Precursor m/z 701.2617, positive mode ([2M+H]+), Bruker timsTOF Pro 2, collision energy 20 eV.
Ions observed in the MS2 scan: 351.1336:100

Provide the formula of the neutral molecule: C20H18N2O4
Assign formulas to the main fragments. 351.1336 C20H19N2O4+
